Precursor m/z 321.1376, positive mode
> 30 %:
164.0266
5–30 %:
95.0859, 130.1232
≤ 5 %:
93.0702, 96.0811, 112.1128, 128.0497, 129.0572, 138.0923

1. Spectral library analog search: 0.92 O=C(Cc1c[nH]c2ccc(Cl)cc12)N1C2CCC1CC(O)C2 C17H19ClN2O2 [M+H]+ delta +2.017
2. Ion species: [M+H]+
3. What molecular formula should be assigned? C17H21ClN2O2
4. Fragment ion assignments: 164.0266 C9H7ClN+; 130.1232 C7H16NO+; 112.1128 C7H14N+; 95.0859 C7H11+
5. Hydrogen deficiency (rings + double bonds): 8
6. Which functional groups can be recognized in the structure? amide, alcohol, benzene ring, indole, piperidine, aryl chloride
7. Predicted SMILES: CC1CC(CO)CCN1C(=O)Cc1c[nH]c2ccc(Cl)cc12
8. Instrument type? Bruker timsTOF Pro 2
9. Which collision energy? 40 eV
10. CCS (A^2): 178.0
